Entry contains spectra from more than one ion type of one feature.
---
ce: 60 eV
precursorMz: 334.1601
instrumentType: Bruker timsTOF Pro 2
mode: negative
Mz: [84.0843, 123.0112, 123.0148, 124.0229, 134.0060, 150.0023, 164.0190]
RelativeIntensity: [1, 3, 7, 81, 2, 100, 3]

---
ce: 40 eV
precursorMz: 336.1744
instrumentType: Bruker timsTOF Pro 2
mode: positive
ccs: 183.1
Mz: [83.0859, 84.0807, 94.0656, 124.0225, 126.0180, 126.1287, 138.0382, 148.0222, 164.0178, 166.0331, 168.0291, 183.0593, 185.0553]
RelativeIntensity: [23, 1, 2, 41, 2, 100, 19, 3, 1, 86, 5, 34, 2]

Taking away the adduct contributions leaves 335.1674 from 334.1601 as [M-H]-, 335.1671 from 336.1744 as [M+H]+.
- Elemental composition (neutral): C17H25N3O2S
- Fragment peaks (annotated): from the [M+H]+ precursor, 183.0593 C8H11N2OS+, 166.0331 C8H8NOS+, 126.1287 C8H16N+, 124.0225 C6H6NS+, 83.0859 C6H11+
- Identify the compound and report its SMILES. CN(CC(=O)Nc1ccccc1SCC(N)=O)C1CCCCC1
